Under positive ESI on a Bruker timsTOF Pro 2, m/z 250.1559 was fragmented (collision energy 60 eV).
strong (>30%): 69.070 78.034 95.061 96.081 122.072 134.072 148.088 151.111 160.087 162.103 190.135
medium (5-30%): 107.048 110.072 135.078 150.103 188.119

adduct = [M+H]+
neutral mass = 249.1477
candidate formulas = C10H20FN3O3 (-1.0 ppm), C13H19N3O2 (+3.6 ppm), C8H20ClN7 (+7.0 ppm), C10H23N3O2S (-9.9 ppm); 6 CHNOPSFCl formulas within 10 ppm
formula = C13H19N3O2
precursor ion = C13H20N3O2+
smiles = n12c(nnc1C1CCCC1)CC(C(=O)OC)CC2
